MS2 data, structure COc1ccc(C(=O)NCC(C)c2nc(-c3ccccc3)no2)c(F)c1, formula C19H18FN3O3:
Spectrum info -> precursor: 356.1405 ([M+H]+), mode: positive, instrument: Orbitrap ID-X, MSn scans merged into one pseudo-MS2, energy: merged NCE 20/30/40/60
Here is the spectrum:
153.035 100
110.016 28
170.061 14
82.021 12
113.040 12
81.013 11
75.023 9
77.039 8
